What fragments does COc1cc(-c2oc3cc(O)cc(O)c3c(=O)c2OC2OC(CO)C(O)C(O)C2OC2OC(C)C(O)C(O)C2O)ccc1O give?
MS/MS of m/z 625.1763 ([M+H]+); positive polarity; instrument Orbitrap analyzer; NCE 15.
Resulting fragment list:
strong (>30%): 317.066 [C16H13O7+]
medium (5-30%): 85.028 [C4H5O2+] 129.054 [C6H9O3+]
weak (<5%): 71.049 [C4H7O+] 147.065 [C6H11O4+]
